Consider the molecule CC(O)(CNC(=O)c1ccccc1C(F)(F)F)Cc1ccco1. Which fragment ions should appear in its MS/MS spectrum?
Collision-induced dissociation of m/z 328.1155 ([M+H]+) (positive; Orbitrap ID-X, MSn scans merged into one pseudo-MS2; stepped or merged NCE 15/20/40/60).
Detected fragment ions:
strong (>30%): 93.0697 121.0647 173.0209 310.1050
medium (5-30%): 51.0229 65.0385 77.0385 81.0333 91.0541 95.0490 145.0259
